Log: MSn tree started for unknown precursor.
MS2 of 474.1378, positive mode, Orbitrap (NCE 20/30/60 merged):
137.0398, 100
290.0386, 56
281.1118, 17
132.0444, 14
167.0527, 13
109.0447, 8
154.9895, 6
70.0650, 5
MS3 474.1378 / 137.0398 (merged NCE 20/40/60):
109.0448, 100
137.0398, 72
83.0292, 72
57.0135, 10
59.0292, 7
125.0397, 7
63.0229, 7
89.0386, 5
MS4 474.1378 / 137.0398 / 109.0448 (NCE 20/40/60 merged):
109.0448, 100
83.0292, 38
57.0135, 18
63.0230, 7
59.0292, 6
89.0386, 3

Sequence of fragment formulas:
C27H22ClFN3O2+, minus C19H16ClN3O gives C8H6FO+, minus CO gives C7H6F+
Ion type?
[M+H]+
Composition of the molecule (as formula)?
C27H21ClFN3O2
Canonical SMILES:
Cc1ccc(F)cc1C(=O)Nc1ccc(C(=O)N2Cc3cccn3Cc3ccccc32)c(Cl)c1
What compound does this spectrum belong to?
Lixivaptan
